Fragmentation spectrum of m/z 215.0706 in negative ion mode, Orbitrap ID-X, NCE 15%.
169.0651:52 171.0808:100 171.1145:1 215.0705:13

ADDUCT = [M-H]-
FORMULA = C13H12O3
FRAGMENTS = 171.0808 C12H11O-; 169.0651 C12H9O-
SMILES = CC(O)(C(=O)O)c1cccc2ccccc12
NAME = 2-hydroxy-2-(naphthalen-1-yl)propanoic acid
